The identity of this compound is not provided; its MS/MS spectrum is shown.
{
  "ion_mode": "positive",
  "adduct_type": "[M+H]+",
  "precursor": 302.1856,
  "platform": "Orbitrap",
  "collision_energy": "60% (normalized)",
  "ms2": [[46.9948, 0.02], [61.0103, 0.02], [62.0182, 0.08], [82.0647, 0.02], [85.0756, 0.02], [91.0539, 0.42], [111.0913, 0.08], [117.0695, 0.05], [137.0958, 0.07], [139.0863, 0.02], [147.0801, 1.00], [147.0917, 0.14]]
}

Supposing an [M+H]+ ion, M works out to 302.1856 - 1.0073 = 301.1783 Da.
For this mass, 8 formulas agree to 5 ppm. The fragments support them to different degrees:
C12H24ClN7 +0.5 ppm, 80%
C17H23N3O2 -2.3 ppm, 94%
C10H20FN9O +2.8 ppm, 94%
Fragment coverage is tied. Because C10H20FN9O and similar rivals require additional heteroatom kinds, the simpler C17H23N3O2 is chosen (-2.3 ppm; RDBE 8).
Going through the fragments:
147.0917 C9H11N2+, loss of C8H13NO2
147.0801 C10H11O+, loss of C7H13N3O
117.0695 C9H9+, loss of C8H15N3O2
111.0913 C6H11N2+, loss of C11H13NO2
91.0539 C7H7+, loss of C10H17N3O2; benzyl/tropylium
Interpreted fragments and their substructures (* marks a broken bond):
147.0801 *C(=O)c1ccc(CCC)cc1
117.0695 *c1ccc(CCC)cc1
91.0539 *Cc1ccc(*)cc1
The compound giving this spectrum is 4-[1-(4-Propylbenzoyl)azetidin-3-yl]piperazin-2-one, C17H23N3O2, SMILES CCCc1ccc(C(=O)N2CC(N3CCNC(=O)C3)C2)cc1.
